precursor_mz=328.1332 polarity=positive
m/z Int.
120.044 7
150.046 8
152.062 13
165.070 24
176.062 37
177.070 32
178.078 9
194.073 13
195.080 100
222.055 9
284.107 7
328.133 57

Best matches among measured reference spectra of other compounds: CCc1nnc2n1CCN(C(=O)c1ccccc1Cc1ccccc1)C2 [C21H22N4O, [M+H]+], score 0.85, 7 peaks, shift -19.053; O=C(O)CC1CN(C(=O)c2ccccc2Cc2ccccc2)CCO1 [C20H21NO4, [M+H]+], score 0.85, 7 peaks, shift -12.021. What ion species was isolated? [M+H-H2O]+. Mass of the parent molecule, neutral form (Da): 345.1365. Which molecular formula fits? C22H19NO3. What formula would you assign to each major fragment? 222.055 C14H8NO2+; 165.070 C13H9+; 152.062 C12H8+. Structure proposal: c1cccc(C(=O)c2ccccc2)c1C(=O)Nc1ccccc1OCC. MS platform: Orbitrap ID-X, MSn scans merged into one pseudo-MS2. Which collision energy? stepped or merged NCE 20/30/40/60.
